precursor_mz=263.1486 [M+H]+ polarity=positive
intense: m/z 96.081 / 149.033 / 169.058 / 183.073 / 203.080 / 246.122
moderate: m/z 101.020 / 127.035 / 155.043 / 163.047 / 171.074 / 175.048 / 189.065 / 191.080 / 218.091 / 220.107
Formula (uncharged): C11H17F3N4. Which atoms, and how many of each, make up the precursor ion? C11H18F3N4+. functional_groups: primary amine, tertiary amine, piperidine, pyrazole, trifluoromethyl. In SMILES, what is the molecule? NCCN1CCCC(c2cc(C(F)(F)F)[nH]n2)C1. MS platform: Bruker timsTOF Pro 2. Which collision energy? 40 eV. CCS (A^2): 154.7.
